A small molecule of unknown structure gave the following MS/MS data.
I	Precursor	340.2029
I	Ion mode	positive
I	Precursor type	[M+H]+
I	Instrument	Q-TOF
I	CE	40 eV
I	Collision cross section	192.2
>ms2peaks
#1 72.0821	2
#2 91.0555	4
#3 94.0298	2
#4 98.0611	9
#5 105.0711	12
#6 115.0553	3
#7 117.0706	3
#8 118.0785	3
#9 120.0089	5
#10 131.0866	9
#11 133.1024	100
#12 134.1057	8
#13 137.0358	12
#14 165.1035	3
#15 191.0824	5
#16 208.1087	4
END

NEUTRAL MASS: 339.1947
FORMULA: C20H25N3O2
SMILES: C(=O)(NC(C)c1cccc(C)c1C)c1c[nH]c(C(=O)N2CCCC2)c1
